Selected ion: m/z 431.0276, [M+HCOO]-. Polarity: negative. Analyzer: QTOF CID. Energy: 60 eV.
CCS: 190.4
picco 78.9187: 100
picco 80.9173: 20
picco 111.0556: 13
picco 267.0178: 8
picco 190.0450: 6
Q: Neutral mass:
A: 386.0300
Q: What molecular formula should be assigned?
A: C15H19BrN2O3S
Q: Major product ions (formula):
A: 111.0556 C5H7N2O-, 78.9187 Br-
Q: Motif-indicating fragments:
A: 78.9187 = bromide
Q: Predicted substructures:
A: amide, sulfone, tertiary amine, benzene ring, aryl bromide
Q: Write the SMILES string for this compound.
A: N(C(=O)CN1CCS(=O)(=O)CC1)C1(c2ccc(Br)cc2)CC1
